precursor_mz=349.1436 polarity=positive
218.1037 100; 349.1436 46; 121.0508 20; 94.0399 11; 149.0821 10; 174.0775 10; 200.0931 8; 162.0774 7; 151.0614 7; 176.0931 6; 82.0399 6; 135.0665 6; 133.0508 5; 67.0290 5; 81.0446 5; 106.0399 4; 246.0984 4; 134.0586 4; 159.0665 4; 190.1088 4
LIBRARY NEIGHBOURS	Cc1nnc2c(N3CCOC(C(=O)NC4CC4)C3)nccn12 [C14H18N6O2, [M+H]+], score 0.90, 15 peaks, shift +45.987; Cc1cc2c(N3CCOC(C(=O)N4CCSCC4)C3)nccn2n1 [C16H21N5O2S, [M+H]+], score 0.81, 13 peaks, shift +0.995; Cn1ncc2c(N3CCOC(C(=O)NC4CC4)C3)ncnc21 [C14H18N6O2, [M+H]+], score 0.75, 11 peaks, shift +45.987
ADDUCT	[M+H]+
NEUTRAL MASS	348.1368
CANDIDATE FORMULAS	C15H20N6O2S (-1.5 ppm), C17H29ClOS2 (+4.3 ppm), C9H26Cl2N8S (-4.3 ppm), C14H25Cl2F3N2 (+4.7 ppm); 41 CHNOPSFCl formulas within 5 ppm
FORMULA	C15H20N6O2S
RDBE	9
SMILES	Cc1nnc2c(N3CCOC(C(=O)N4CCSCC4)C3)nccn12
INSTRUMENT	Orbitrap ID-X, MSn scans merged into one pseudo-MS2
COLLISION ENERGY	NCE 20/40/45/60 merged
